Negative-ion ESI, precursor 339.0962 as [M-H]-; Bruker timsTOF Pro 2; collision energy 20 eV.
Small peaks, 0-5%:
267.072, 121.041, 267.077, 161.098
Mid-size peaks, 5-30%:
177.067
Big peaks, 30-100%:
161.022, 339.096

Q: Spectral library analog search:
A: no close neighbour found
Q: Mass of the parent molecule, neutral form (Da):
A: 340.1035
Q: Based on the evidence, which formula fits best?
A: C16H15F3N2O3
Q: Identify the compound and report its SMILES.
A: FC(F)(F)c1ccccc1OC(C)C(=O)NCc1ccnc(O)c1
